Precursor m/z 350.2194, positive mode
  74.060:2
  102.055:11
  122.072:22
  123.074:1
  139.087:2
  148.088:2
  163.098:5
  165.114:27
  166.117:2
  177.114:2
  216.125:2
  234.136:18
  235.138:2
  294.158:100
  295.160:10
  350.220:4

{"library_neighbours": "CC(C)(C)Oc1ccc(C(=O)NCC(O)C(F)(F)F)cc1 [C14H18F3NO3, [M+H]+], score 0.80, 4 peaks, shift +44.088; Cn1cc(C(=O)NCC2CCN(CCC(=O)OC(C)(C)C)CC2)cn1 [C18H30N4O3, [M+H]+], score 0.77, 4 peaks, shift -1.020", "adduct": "[M+H]+", "neutral_mass": "349.2114", "candidate_formulas": "C17H27N5O3 (+2.1 ppm), C15H29F2N5S (+2.7 ppm), C12H28ClN9O (+4.6 ppm), C12H25F2N9O (-8.3 ppm); 19 CHNOPSFCl formulas within 10 ppm", "formula": "C17H27N5O3", "fragments": "294.158 C13H20N5O3+; 165.114 C8H13N4+; 122.072 C6H8N3+", "rdbe": "7", "smiles": "C(C(=O)N1CCN(c2ncccn2)CC1)N(CC(=O)OC)C(C)(C)C", "instrument": "Bruker timsTOF Pro 2", "collision_energy": "20/40/60 eV combined", "ccs": "188.0"}
